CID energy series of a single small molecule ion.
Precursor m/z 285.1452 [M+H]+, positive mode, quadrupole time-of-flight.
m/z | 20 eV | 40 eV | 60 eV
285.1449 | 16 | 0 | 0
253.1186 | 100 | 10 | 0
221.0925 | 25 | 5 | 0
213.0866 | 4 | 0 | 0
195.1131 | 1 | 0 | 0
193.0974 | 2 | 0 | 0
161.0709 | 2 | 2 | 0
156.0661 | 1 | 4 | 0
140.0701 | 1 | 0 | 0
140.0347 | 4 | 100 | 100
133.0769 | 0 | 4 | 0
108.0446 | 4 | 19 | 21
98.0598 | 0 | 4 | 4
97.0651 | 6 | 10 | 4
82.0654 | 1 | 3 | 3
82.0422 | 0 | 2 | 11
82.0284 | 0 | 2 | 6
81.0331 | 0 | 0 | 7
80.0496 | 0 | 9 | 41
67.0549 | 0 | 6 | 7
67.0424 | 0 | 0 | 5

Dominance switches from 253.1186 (C12H17N2O4+) to 140.0347 (C6H6NO3+) across the collision energy range.
Major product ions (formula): 253.1186 C12H17N2O4+; 221.0925 C11H13N2O3+; 140.0347 C6H6NO3+; 108.0446 C6H6NO+; 82.0422 C5H6O+; 80.0496 C5H6N+. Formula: C13H20N2O5. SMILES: C1C(OC)CN(C(=O)c2cc(COC)on2)C1COC. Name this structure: 3-[(2S,4R)-4-methoxy-2-(methoxymethyl)pyrrolidine-1-carbonyl]-5-(methoxymethyl)-1,2-oxazole.
